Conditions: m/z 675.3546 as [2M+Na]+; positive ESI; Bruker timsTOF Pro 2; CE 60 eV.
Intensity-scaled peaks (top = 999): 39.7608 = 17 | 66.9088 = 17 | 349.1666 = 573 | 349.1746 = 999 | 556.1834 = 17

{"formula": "C14H25F3N2O3"}
